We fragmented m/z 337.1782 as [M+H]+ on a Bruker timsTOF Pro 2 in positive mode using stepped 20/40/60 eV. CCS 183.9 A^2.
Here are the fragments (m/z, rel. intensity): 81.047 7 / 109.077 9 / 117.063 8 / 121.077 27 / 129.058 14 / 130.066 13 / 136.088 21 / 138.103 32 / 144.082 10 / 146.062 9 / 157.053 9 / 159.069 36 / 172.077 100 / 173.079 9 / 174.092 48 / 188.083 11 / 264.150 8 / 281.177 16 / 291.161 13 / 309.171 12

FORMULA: C18H20N6O
SMILES: CCc1ccccc1-n1cc(C(=O)N2CCC(c3ccn[nH]3)C2)nn1
NAME: 1-(2-ethylphenyl)-4-[3-(1H-pyrazol-5-yl)pyrrolidine-1-carbonyl]-1H-1,2,3-triazole
